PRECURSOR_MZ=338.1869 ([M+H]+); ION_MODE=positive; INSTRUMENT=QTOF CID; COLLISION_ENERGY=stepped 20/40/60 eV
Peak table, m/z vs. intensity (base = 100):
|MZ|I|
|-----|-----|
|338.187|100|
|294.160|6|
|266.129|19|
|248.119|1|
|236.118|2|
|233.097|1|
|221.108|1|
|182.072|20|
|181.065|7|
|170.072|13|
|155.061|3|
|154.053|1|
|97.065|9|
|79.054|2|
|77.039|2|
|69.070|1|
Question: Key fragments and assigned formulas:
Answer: 266.129 C16H16N3O+, 182.072 C11H8N3+, 170.072 C10H8N3+
Question: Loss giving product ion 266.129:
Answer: C4H8O
Question: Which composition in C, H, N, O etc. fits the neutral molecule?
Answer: C20H23N3O2
Question: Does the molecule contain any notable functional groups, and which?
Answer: alcohol; aniline nitrogen; nitrile; benzene ring; pyridine; piperidine
Question: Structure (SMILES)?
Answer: CCOC1CC(O)C12CCN(c1c(C#N)cnc3ccccc13)CC2
Question: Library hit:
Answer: 4-{1-ethoxy-3-hydroxy-7-azaspiro[3.5]nonan-7-yl}quinoline-3-carbonitrile
